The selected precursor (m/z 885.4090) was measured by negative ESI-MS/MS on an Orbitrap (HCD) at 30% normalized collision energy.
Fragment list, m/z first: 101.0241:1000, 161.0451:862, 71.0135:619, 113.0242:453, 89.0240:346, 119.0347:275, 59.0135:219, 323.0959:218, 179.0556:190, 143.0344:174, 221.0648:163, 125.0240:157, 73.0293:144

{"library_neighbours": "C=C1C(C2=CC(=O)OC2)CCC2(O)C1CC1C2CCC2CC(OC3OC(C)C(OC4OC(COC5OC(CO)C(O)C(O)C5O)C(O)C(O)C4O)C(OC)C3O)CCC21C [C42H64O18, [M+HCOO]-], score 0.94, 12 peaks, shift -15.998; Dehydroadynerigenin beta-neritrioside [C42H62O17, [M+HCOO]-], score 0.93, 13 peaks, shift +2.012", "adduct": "[M+HCOO]-", "formula": "C42H64O17", "class": "Organooxygen compounds / Carbohydrates and carbohydrate conjugates", "smiles": "COC1CC(OC2CCC3(C)C(CCC45CCC(C6=CC(=O)OC6)C(C)(CCC43)C5=O)C2)OC(C)C1OC1OC(COC2OC(CO)C(O)C(O)C2O)C(O)C(O)C1O", "main_genus": "Nerium"}
